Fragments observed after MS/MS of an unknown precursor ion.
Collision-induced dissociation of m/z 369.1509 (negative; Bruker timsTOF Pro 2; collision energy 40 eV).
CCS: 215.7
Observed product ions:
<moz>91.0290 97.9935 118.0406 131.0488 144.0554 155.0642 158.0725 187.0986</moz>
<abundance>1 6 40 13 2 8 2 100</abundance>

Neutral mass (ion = [M-H]-): 369.1509 + 1.0073 = 370.1582 Da.
formula_candidates=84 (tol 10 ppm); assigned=C18H22N6OS; error=+1.6 ppm; rdbe=11
Identify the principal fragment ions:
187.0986 C10H11N4-, loss of C8H10N2OS
155.0642 C7H11N2S-, loss of C11H10N4O
118.0406 C6H4N3-, loss of C12H17N3OS
97.9935 C3H2N2S-, loss of C15H19N4O
Here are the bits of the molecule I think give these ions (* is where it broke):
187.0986 *N1CCN(c2ccc(C#N)cn2)CC1
155.0642 *Nc1ncc(C(C)(C)C)s1
118.0406 *N(*)c1ccc(C#N)cn1
97.9935 *Nc1ncc(*)s1
The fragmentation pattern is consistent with C1CN(C(=O)Nc2ncc(C(C)(C)C)s2)CCN1c1ccc(C#N)cn1, formula C18H22N6OS.
